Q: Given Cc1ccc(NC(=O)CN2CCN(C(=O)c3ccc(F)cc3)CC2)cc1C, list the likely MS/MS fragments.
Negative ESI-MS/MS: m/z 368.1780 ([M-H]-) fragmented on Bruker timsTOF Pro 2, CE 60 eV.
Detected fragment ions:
> 30 %: m/z 95.0311 [C6H4F-]; 120.0814 [C8H10N-]
5–30 %: m/z 82.0307; 138.0343; 148.0768 [C9H10NO-]; 164.0509
≤ 5 %: m/z 82.0289 [C4H4NO-]; 177.1044
CCS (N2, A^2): 199.8
